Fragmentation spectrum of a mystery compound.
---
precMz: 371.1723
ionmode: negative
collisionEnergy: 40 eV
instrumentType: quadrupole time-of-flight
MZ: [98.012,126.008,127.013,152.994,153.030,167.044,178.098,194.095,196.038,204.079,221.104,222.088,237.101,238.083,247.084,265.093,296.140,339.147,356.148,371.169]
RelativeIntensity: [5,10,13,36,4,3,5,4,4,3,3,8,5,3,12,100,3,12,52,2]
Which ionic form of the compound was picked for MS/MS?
[M-H]-
Which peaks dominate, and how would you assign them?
356.148 C18H20N4O4-; 265.093 C11H13N4O4-; 247.084 C11H11N4O3-; 152.994 C5HN2O4-; 127.013 C4H3N2O3-
State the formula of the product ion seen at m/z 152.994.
C5HN2O4-
Elemental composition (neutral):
C19H24N4O4
Annotated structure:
COc1c(C(=O)N2CCN(Cc3ccccc3)CCC2C)[nH]c(=O)[nH]c1=O
